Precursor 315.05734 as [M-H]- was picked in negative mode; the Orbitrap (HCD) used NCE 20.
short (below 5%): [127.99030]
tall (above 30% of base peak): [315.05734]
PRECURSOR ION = C13H16ClN2O3S-
FORMULA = C13H17ClN2O3S
GROUPS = amide, sulfonamide, pyridine, aryl chloride
SMILES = CC1(C)CCCC1C(=O)NS(=O)(=O)c1cncc(Cl)c1
